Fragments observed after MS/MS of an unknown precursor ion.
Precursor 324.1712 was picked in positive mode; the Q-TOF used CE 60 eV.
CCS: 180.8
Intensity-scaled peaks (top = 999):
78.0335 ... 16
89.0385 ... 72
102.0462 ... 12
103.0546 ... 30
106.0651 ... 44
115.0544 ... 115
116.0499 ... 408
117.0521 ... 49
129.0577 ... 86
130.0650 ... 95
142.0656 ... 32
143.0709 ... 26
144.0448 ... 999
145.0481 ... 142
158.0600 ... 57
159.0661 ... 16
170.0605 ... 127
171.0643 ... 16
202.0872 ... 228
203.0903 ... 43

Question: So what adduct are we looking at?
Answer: [M+H]+
Question: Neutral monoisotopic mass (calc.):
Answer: 323.1634
Question: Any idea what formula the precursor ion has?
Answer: C19H22N3O2+
Question: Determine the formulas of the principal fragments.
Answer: 202.0872 C12H12NO2+; 170.0605 C11H8NO+; 144.0448 C9H6NO+; 116.0499 C8H6N+; 115.0544 C9H7+
Question: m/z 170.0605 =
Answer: C11H8NO+
Question: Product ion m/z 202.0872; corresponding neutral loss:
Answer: C7H10N2
Question: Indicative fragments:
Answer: 130.0650 = indolylmethyl (quinolinium)
Question: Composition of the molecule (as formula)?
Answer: C19H21N3O2
Question: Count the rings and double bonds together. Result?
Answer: 11
Question: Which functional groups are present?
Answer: amide, methoxy, benzene ring, pyridine, indole
Question: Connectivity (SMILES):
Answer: COCCn1cc(C(=O)NC(C)c2ccccn2)c2ccccc21
